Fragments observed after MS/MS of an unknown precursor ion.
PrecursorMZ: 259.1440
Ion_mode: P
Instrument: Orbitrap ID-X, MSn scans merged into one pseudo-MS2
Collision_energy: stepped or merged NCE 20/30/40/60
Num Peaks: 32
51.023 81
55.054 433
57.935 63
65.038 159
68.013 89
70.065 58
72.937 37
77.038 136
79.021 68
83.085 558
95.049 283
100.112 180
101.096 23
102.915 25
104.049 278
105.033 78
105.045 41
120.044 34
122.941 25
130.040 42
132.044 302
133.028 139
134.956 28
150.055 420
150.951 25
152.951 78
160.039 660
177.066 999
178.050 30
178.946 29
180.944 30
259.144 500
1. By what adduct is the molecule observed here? [M+H-H2O]+
2. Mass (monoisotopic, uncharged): 276.1474
3. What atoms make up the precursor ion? C15H19N2O2+
4. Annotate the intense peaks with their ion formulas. 177.066 C9H9N2O2+; 160.039 C9H6NO2+; 132.044 C8H6NO+; 104.049 C7H6N+; 100.112 C6H14N+; 83.085 C6H11+; 65.038 C5H5+; 55.054 C4H7+
5. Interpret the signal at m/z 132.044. C8H6NO+
6. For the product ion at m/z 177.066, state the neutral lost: C6H10
7. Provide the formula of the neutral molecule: C15H20N2O3
8. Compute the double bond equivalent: 7
9. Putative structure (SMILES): O=C(Cc1noc2ccccc12)NC(C)(C)C(C)(C)O
